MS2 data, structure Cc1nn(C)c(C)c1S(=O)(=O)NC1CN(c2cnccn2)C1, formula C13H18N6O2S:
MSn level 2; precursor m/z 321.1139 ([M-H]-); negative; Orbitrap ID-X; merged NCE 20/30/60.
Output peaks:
214.0646 100
321.1130 84
173.0382 25
172.0304 12
109.0765 7
188.0491 7
63.9619 5
109.0401 5
78.9727 5
120.0561 4
77.9649 3
93.0452 3
